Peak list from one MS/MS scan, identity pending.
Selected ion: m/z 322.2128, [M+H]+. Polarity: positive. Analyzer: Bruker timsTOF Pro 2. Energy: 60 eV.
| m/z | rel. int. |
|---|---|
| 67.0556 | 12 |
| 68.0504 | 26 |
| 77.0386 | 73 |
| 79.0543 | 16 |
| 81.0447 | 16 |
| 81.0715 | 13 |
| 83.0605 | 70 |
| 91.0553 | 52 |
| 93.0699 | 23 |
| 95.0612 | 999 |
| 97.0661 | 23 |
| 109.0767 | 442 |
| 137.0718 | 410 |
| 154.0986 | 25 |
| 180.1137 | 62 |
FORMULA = C17H27N3O3
SMILES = CCOC1CC(NC(=O)CCc2cncn2C)C12CCOCC2
